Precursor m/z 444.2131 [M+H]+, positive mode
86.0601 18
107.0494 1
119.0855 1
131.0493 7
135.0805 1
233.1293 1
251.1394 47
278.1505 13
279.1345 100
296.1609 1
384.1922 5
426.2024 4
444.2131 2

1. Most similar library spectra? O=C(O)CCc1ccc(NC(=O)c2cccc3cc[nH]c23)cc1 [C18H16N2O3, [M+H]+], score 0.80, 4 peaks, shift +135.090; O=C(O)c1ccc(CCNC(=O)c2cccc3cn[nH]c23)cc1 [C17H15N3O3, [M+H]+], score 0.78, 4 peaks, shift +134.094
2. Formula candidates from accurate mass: C23H29N3O6 (+0.4 ppm), C26H34ClNOS (+1.9 ppm), C22H34ClNO6 (-3.7 ppm); 62 CHNOPSFCl formulas within 5 ppm
3. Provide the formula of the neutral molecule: C23H29N3O6
4. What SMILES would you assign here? Cc1cc(C(C(=O)N2CC(O)CC2C(=O)NC(CC(=O)O)c2ccccc2)C(C)C)on1
5. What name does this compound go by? VHL Ligand 8
6. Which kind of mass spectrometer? Orbitrap ID-X
7. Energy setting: NCE 15%
